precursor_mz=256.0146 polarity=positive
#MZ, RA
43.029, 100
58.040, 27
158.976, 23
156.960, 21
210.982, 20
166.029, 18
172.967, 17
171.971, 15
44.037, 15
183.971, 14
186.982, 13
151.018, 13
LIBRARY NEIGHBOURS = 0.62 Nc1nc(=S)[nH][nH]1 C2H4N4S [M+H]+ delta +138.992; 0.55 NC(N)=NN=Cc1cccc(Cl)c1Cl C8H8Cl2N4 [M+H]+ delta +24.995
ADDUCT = [M+H]+
FORMULA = C9H7Cl2N5
NAME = lamotrigine
SMILES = Nc1nc(N)nnc1-c1cccc(Cl)c1Cl
INSTRUMENT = Orbitrap ID-X
COLLISION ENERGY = 60% (normalized)
